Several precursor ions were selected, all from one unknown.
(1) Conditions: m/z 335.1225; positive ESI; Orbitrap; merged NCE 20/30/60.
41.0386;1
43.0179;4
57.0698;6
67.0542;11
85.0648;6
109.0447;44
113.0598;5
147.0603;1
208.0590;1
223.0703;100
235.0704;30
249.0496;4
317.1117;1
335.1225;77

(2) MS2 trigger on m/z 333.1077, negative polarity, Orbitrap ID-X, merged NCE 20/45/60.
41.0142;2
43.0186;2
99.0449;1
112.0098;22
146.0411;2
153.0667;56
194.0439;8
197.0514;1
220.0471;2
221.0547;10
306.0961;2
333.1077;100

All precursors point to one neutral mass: 334.1152 from 335.1225 as [M+H]+, 334.1150 from 333.1077 as [M-H]-.
formula: C17H19FN2O2S
fragments: from the [M-H]- precursor, 221.0547 C11H10FN2S-; 194.0439 C10H9FNS-; 112.0098 C4H4N2S-
smiles: Cc1nc(NC(=O)C2CCCOC2)sc1Cc1ccc(F)cc1
